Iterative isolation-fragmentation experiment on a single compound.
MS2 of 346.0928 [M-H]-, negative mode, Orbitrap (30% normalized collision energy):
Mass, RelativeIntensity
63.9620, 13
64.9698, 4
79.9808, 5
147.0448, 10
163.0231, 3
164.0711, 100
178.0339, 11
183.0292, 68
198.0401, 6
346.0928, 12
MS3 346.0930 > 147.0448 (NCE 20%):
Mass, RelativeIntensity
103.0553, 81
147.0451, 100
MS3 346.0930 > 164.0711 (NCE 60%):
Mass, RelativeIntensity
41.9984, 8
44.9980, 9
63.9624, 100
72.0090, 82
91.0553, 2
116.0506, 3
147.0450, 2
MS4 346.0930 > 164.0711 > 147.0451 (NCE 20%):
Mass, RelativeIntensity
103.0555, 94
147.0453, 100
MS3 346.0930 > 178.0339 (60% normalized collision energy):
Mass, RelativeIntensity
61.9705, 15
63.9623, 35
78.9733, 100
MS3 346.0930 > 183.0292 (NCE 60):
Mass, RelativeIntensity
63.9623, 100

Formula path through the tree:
C15H18F2NO4S- -(C6H11F2NO2S)-> C9H7O2-
C15H18F2NO4S- -(C6H8F2O2S)-> C9H10NO2- -(H3N)-> C9H7O2-
C15H18F2NO4S- -(C9H9FO2)-> C6H9FNO2S-
C15H18F2NO4S- -(C9H9NO2)-> C6H9F2O2S-
1. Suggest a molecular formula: C15H19F2NO4S
2. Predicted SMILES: C1CCC(F)(F)C1CS(=O)(=O)NC(Cc1ccccc1)C(=O)O
